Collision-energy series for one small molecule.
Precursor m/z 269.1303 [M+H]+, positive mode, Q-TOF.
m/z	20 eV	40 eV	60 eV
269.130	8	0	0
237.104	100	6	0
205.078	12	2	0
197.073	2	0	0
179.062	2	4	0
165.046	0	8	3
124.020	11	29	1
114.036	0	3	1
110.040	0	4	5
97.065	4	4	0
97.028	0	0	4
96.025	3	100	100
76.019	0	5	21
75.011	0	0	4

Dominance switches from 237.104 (C12H14FN2O2+) to 96.025 (C5H3FN+) across the collision energy range.
Q: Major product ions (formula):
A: 237.104 C12H14FN2O2+; 205.078 C11H10FN2O+; 124.020 C6H3FNO+; 96.025 C5H3FN+
Q: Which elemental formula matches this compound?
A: C13H17FN2O3
Q: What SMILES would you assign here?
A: c1nc(C(=O)N2CC(OC)CC2COC)ccc1F
